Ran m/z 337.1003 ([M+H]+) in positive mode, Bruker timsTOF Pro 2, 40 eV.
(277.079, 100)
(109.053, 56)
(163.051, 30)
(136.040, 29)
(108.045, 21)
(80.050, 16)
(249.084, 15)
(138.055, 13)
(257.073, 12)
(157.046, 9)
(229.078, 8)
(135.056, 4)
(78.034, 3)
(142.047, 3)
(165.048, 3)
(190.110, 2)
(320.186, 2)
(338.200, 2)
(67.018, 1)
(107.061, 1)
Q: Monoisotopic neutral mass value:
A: 336.0922
Q: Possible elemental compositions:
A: C11H17F5N2O2S (-0.2 ppm), C14H19F2O5P (-2.4 ppm), C16H14F2N2O4 (+2.6 ppm), C19H13FN2O3 (+6.0 ppm), C11H13ClN10O (-9.5 ppm); 95 CHNOPSFCl formulas within 10 ppm
Q: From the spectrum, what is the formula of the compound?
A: C16H14F2N2O4
Q: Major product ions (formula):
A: 277.079 C14H11F2N2O2+; 109.053 C6H7NO+; 108.045 C6H6NO+
Q: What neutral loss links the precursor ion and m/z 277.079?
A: C2H4O2
Q: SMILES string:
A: COC(=O)C(NC(=O)c1ccn(C)c(=O)c1)c1cc(F)ccc1F
